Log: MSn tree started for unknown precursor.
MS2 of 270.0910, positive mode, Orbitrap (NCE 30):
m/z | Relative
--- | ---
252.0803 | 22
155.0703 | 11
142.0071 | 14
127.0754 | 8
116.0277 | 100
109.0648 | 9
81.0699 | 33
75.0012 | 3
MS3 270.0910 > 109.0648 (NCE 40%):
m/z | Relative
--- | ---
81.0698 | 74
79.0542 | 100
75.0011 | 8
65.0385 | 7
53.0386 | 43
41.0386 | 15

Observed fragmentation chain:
C11H16N3O3S+ -(C4H7N3O2S)-> C7H9O+
Adduct: [M+H]+
Formula: C11H15N3O3S
Smiles: C1CCCC(C(=O)O)C1C(=O)Nc1nnc(C)s1
